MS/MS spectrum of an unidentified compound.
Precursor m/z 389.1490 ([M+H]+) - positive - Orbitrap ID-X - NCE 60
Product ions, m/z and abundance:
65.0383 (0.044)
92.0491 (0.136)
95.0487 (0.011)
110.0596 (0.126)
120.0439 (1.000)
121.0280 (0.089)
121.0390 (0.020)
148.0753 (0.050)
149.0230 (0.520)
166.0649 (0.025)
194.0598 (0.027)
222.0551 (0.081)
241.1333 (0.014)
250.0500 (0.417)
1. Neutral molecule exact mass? 388.1423
2. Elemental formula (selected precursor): C23H21N2O4+
3. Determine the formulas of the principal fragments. 250.0500 C15H8NO3+, 222.0551 C14H8NO2+, 149.0230 C8H5O3+, 148.0753 C9H10NO+, 121.0280 C7H5O2+, 120.0439 C7H6NO+, 92.0491 C6H6N+
4. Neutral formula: C23H20N2O4
5. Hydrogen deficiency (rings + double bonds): 15
6. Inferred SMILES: C(=O)(Nc1cccc(C(=O)N(CC)c2ccccc2)c1)c1ccccc1C(=O)O
7. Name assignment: 2-({3-[(ETHYLANILINO)CARBONYL]ANILINO}CARBONYL)-BENZOIC ACID
